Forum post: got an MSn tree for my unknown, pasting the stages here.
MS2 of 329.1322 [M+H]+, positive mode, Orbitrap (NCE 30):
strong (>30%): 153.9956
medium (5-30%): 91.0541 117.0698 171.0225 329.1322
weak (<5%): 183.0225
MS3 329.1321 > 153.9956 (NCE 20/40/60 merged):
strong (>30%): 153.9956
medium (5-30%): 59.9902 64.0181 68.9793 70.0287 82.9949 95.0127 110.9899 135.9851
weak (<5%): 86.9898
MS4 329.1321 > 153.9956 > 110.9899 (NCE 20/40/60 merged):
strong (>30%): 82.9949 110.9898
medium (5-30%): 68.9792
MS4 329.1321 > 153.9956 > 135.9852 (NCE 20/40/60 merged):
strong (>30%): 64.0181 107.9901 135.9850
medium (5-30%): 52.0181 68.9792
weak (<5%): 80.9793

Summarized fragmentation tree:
C18H21N2O2S+ -(C12H17N)-> C6H4NO2S+ -(CHNO)-> C5H3OS+
C18H21N2O2S+ -(C12H17N)-> C6H4NO2S+ -(H2O)-> C6H2NOS+
{"formula": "C18H20N2O2S", "smiles": "c1sc(C(=O)N2CCCC2CCc2ccccc2)cc1C(N)=O"}
